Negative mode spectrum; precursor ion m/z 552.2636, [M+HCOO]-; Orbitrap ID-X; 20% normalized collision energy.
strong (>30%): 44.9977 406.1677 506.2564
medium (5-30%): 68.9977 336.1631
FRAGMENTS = 506.2564 C27H40NO6S-
FORMULA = C27H41NO6S
GROUPS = lactone; ketone; alcohol; thiazole; epoxide
SMILES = CC(=Cc1csc(C)n1)C1CC2OC2(C)CCCC(C)C(O)C(C)C(=O)C(C)(C)C(O)CC(=O)O1
NAME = Epothilone B
REPORTED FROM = Sorangium cellulosum, Myxococcus xanthus
